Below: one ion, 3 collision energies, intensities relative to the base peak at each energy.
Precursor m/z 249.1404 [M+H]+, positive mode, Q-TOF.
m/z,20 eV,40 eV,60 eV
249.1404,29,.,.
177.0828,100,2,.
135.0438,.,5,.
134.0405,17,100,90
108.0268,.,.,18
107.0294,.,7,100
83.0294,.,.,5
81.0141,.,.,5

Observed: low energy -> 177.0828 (C10H10FN2+) base peak; high energy -> 107.0294 (C7H4F+) base peak.
1. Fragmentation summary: 177.0828 C10H10FN2+; 134.0405 C8H5FN+; 107.0294 C7H4F+
2. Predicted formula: C14H17FN2O
3. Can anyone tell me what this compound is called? 3-[(3,3-dimethylmorpholin-4-yl)methyl]-4-fluorobenzonitrile
4. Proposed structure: CC1(C)COCCN1Cc1cc(C#N)ccc1F
